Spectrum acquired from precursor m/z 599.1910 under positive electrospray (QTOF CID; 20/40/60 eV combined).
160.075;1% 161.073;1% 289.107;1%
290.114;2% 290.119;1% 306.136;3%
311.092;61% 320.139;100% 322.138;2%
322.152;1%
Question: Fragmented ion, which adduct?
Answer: [2M+Na]+
Question: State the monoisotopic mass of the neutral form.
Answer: 288.1023
Question: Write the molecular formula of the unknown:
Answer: C14H13FN4O2
Question: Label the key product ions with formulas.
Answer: 311.092 C14H13FN4NaO2+
Question: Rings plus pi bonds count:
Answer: 10
Question: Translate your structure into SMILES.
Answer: CCC(CC#N)NC(=O)c1noc(-c2ccc(F)cc2)n1
